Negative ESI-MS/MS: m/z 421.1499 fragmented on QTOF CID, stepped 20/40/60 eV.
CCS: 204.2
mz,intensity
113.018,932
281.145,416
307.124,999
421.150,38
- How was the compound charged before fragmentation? [M-H]-
- Which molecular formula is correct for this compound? C18H26N6O2S2
- Label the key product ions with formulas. 307.124 C14H19N4O2S-; 281.145 C13H21N4OS-; 113.018 C4H5N2S-
- Please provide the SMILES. Cc1cnc(NC(=O)NCC2CCCC(CNC(=O)Nc3ncc(C)s3)C2)s1
